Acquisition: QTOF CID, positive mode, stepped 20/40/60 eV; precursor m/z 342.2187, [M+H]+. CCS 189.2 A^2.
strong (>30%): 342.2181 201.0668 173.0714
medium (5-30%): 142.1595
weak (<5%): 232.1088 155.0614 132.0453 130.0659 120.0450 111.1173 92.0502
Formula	C20H27N3O2
Name	N-cyclooctyl-N-methyl-3-(4-oxo-3,4-dihydroquinazolin-2-yl)propanamide
Smiles	CN(C(=O)CCc1nc2ccccc2c(=O)[nH]1)C1CCCCCCC1
